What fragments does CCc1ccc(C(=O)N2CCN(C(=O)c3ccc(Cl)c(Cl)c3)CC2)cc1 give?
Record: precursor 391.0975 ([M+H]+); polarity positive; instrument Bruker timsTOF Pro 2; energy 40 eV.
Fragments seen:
mz:77.038 ab:3
mz:79.054 ab:5
mz:103.055 ab:3
mz:105.070 ab:16
mz:133.065 ab:100
mz:172.957 ab:6
